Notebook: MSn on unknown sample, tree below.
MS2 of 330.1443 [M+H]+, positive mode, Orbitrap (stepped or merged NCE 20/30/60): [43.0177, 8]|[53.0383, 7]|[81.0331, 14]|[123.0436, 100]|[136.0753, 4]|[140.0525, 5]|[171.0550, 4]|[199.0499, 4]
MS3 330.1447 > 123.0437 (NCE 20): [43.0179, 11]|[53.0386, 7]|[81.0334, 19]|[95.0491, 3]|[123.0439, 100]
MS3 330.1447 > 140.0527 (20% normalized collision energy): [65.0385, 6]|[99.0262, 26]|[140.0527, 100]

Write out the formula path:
C17H20N3O4+ -(C10H13N3O2)-> C7H7O2+
What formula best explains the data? C17H19N3O4. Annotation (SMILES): Cc1cc(C(=O)N2CCN(C(=O)c3ncccc3O)CC2)c(C)o1.
